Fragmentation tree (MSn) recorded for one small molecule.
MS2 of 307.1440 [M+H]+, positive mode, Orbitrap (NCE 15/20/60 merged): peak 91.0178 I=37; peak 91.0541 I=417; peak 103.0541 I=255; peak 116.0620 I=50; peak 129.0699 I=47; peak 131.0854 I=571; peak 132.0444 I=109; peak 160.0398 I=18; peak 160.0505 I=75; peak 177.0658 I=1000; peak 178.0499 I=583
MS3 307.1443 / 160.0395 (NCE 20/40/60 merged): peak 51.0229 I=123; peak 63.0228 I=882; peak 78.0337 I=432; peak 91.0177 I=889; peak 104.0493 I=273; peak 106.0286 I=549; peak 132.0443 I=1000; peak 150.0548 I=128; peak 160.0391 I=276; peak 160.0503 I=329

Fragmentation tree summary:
C19H19N2O2+, minus C10H13N gives C9H6NO2+
1. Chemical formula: C19H18N2O2
2. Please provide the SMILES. Cc1nc2c(C(=O)NC3(c4ccccc4)CCC3)cccc2o1
